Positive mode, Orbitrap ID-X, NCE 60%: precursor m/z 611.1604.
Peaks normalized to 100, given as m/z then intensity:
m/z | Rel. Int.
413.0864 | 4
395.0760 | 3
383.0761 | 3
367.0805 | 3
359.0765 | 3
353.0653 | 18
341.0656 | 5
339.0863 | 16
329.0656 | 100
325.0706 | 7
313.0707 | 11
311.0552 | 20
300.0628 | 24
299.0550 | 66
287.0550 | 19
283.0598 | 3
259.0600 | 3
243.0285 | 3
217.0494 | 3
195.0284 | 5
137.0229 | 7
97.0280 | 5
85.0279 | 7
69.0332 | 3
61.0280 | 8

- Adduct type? [M+H]+
- Which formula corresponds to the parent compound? C27H30O16
- Structure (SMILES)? O=c1cc(-c2ccc(O)c(O)c2)oc2c(C3OC(CO)C(O)C(O)C3OC3OC(CO)C(O)C(O)C3O)c(O)cc(O)c12
- So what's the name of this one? 2''-O-beta-L-galactopyranosylorientin
- Organisms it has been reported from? Trollius ledebouri, Cannabis sativa
